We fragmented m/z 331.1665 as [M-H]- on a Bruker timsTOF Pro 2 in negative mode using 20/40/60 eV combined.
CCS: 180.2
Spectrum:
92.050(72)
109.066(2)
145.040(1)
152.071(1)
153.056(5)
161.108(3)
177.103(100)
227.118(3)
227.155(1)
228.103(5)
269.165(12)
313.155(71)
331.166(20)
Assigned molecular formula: C18H24N2O4
Which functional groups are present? carboxylic acid, amide, benzene ring
Top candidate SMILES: CCCNC(=O)c1ccccc1NC(=O)CC1(C(=O)O)CCCC1
